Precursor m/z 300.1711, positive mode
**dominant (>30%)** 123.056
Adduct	[M+H]+
Candidate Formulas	C9H23ClFN7O (+0.5 ppm), C17H21N3O2 (+1.5 ppm), C15H20F3N3 (+9.7 ppm), C14H25N3O2S (-9.8 ppm); 23 CHNOPSFCl formulas within 10 ppm
Formula	C17H21N3O2
Fragments	123.056 C6H7N2O+
Groups	amide; methoxy; benzene ring; pyrazole
Smiles	COc1ccc2c(c1)CCN(C(=O)c1nn(C)cc1C)CC2
Name	3-(1,4-dimethyl-1H-pyrazole-3-carbonyl)-7-methoxy-2,3,4,5-tetrahydro-1H-3-benzazepine
Instrument	Bruker timsTOF Pro 2
Collision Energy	40 eV
Ccs	169.2
